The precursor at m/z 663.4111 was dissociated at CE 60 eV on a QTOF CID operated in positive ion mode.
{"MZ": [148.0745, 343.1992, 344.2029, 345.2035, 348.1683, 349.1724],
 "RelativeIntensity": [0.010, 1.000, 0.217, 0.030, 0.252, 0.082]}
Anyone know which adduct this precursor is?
[2M+Na]+
Identify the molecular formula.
C18H28N2O3
Label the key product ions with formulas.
343.1992 C18H28N2NaO3+
Structure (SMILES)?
C1CCCC2(C1)CC(NC(=O)N(C)Cc1ccc(C)o1)CCO2
What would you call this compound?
3-methyl-3-[(5-methylfuran-2-yl)methyl]-1-{1-oxaspiro[5.5]undecan-4-yl}urea
